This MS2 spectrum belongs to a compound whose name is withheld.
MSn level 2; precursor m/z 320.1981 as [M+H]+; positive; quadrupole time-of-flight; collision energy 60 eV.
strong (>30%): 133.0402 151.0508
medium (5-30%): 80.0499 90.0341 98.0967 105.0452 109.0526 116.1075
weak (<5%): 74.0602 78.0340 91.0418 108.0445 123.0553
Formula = C17H25N3O3
Smiles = CCC1CN(C(=O)NCc2ccnc(OCC3CC3)c2)CCO1
